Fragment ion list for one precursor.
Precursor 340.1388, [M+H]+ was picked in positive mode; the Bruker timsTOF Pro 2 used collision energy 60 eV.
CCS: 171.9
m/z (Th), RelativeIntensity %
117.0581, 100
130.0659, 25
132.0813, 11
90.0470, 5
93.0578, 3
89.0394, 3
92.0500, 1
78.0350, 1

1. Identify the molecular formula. C15H16F3N5O
2. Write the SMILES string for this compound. Cn1cc(NC(=O)NC(c2ccccn2)C2CC2)c(C(F)(F)F)n1
